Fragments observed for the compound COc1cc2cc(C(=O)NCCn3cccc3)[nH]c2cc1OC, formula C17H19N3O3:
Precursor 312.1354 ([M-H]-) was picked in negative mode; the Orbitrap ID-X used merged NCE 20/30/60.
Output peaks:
• 146.0239 — 100
• 297.1116 — 96 (C16H15N3O3-)
• 312.1353 — 58 (C17H18N3O3-)
• 118.0291 — 44 (C7H4NO-)
• 282.0878 — 30 (C15H12N3O3-)
• 254.0924 — 18 (C14H12N3O2-)
• 160.0395 — 13 (C9H6NO2-)
• 66.0343 — 11 (C4H4N-)
• 230.0686 — 5 (C12H10N2O3-)
• 161.0473 — 4 (C9H7NO2-)
• 296.1027 — 4 (C16H14N3O3-)
• 187.0504 — 4 (C10H7N2O2-)
